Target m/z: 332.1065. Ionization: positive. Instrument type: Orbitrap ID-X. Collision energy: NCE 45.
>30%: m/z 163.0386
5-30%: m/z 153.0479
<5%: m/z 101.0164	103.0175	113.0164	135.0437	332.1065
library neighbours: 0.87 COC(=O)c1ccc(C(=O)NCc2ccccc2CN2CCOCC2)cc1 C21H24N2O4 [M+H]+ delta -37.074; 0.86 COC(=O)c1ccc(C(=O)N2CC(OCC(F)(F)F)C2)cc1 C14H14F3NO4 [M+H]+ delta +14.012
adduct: [M+H]+
formula: C16H17N3O3S
fragments: 163.0386 C9H7O3+, 153.0479 C7H9N2S+, 113.0164 C4H5N2S+
smiles: COC(=O)c1ccc(C(=O)NC2CCN(c3nccs3)C2)cc1
